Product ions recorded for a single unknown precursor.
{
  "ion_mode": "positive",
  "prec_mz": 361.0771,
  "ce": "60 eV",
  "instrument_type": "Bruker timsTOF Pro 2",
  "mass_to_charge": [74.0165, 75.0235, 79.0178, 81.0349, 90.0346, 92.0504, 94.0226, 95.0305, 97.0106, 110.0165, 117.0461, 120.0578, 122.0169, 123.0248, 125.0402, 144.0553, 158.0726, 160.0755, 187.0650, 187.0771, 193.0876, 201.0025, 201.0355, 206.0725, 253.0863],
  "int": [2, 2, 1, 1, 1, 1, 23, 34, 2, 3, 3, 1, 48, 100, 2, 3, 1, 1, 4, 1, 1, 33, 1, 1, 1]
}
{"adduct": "[M+H]+", "formula": "C16H13FN4O3S", "groups": "amide; benzene ring; aryl fluoride", "smiles": "CS(=O)(=O)c1ccc(F)c(C(=O)Nc2cccc(-c3nnc[nH]3)c2)c1", "name": "2-fluoro-5-methanesulfonyl-N-[3-(4H-1,2,4-triazol-3-yl)phenyl]benzamide"}
